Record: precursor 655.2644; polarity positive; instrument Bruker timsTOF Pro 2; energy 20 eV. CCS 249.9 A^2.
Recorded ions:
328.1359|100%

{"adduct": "[2M+H]+", "formula": "C16H19F2NO4", "fragments": "328.1359 C16H20F2NO4+"}
